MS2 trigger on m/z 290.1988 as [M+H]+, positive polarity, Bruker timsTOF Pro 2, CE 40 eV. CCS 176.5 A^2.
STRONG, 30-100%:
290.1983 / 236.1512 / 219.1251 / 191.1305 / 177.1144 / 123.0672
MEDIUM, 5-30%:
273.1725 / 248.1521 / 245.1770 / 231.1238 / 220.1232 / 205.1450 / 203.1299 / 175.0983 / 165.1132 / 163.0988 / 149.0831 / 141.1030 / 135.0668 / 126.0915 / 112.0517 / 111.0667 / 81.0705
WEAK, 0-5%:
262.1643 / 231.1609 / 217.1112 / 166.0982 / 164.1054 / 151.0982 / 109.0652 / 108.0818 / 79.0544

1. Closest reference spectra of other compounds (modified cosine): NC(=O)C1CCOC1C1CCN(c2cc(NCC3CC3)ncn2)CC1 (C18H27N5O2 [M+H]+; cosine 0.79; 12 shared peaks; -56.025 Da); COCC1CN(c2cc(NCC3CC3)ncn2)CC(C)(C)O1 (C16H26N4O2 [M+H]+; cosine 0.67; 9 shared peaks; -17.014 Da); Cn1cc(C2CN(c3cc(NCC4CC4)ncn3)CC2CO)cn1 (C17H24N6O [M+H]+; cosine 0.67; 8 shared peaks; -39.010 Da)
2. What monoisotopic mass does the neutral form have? 289.1903
3. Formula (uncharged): C15H23N5O
4. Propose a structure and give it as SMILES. C1CC(C)N(c2cc(NCC3CC3)ncn2)CC1C(N)=O
